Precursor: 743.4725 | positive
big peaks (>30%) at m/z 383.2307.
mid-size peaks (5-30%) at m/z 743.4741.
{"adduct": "[2M+Na]+", "neutral_mass": "360.2413", "formula": "C21H32N2O3", "instrument": "Bruker timsTOF Pro 2", "collision_energy": "20 eV", "ccs": "275.5"}
